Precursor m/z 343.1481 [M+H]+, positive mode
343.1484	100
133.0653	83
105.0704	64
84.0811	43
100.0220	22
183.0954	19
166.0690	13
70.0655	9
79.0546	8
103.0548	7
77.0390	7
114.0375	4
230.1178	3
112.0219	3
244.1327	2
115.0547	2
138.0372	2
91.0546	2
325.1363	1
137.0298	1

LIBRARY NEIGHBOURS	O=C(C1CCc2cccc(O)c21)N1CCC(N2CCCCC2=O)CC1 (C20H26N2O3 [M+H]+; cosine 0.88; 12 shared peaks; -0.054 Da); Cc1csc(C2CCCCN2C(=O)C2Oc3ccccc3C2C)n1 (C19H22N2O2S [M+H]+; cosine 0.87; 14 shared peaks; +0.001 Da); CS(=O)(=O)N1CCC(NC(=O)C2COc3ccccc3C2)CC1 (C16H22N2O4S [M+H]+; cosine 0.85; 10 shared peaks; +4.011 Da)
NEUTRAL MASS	342.1402
FORMULA	C19H22N2O2S
GROUPS	amide; benzene ring; piperidine; thiazole
SMILES	Cc1csc(C2CCCCN2C(=O)C2CCOc3ccccc32)n1
INSTRUMENT	Bruker timsTOF Pro 2
COLLISION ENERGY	stepped 20/40/60 eV
CCS	175.6
